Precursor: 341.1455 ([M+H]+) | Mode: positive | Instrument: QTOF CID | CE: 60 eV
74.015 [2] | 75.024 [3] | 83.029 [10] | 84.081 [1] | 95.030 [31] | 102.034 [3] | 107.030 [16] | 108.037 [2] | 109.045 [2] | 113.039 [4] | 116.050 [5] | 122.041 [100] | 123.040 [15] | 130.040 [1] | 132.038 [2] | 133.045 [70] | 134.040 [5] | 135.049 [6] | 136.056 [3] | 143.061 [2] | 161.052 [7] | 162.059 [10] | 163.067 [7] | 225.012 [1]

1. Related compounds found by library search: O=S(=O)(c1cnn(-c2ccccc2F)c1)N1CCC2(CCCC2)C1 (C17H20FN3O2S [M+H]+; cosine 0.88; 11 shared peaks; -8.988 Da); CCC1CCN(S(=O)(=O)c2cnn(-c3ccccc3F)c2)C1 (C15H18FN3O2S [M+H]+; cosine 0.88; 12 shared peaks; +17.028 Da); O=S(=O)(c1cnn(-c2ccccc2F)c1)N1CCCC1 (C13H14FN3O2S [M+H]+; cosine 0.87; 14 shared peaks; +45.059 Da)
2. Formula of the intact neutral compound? C15H21FN4O2S
3. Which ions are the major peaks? 163.067 C9H8FN2+; 162.059 C6H12NO2S+; 95.030 C6H4F+
4. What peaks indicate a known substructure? 109.045 = fluorobenzyl
5. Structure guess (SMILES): n1(-c2ccccc2F)cc(S(=O)(=O)NCC(N)(CC)CC)cn1
